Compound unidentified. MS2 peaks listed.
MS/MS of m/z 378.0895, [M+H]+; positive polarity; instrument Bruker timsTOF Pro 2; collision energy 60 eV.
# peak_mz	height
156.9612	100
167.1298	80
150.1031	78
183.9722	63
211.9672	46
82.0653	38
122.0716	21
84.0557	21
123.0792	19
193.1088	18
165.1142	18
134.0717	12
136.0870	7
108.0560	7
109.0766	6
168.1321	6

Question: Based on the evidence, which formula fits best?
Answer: C17H17Cl2N5O
Question: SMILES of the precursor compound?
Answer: Cn1cnnc1C1CCN(C(=O)c2cc3c(Cl)c(Cl)ccc3[nH]2)CC1
Question: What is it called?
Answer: 4,5-dichloro-2-[4-(4-methyl-4H-1,2,4-triazol-3-yl)piperidine-1-carbonyl]-1H-indole
